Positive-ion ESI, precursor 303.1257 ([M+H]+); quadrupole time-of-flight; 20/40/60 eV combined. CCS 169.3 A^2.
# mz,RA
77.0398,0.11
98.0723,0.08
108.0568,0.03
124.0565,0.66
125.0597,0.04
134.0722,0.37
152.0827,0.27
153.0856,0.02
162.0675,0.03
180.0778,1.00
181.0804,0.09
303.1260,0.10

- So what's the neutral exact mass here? 302.1179
- Composition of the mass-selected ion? C15H16FN4O2+
- Annotate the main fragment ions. 180.0778 C8H10N3O2+, 124.0565 C7H7FN+, 98.0723 C4H8N3+
- Propose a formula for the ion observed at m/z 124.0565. C7H7FN+
- Assign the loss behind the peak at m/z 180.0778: C7H6FN
- Based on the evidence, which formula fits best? C15H15FN4O2
- Total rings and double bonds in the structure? 10
- What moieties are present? amide; lactam; benzene ring; pyrazole; aryl fluoride
- Known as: 1-(2-fluorophenyl)-N-(1-methyl-1H-pyrazol-3-yl)-5-oxopyrrolidine-3-carboxamide
- Please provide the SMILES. Cn1ccc(NC(=O)C2CC(=O)N(c3ccccc3F)C2)n1
